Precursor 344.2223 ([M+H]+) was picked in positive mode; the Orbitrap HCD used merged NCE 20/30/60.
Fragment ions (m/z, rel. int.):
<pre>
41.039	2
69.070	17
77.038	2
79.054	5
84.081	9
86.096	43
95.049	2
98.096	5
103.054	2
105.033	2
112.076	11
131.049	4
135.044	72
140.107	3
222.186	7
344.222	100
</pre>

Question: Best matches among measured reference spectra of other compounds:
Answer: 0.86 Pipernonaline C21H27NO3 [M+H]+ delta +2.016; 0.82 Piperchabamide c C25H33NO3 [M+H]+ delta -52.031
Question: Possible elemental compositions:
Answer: C13H31ClFN5O2 (0.0 ppm), C12H31FN5O3P (+0.5 ppm), C21H29NO3 (+0.8 ppm), C16H30ClN5O (+3.3 ppm); 12 CHNOPSFCl formulas within 5 ppm
Question: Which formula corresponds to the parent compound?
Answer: C21H29NO3
Question: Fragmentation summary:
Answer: 135.044 C8H7O2+; 86.096 C5H12N+; 69.070 C5H9+
Question: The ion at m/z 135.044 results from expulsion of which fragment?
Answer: C13H23NO
Question: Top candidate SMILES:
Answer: O=C(CCCCCCC=Cc1ccc2c(c1)OCO2)N1CCCCC1
Question: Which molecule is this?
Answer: Piperoleine B
Question: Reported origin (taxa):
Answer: Piper nigrum, Piper retrofractum
